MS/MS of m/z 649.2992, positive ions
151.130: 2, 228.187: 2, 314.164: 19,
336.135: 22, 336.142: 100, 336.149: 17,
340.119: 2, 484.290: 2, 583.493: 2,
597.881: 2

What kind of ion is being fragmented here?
[2M+Na]+
Suggest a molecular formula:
C16H19N5O2
MS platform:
Bruker timsTOF Pro 2
Which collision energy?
40 eV
Collision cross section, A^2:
228.2
